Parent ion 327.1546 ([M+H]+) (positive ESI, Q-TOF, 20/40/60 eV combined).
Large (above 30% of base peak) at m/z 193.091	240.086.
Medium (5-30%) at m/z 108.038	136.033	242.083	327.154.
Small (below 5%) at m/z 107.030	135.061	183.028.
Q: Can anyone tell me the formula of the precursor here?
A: C16H24FN2O2S+
Q: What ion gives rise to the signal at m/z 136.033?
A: C8H5FO+
Q: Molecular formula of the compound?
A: C16H23FN2O2S
Q: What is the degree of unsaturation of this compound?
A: 6
Q: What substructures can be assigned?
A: amide, tertiary amine, thioether, benzene ring, morpholine, aryl fluoride
Q: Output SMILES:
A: CSCc1cc(C(=O)N(C)CCN2CCOCC2)ccc1F
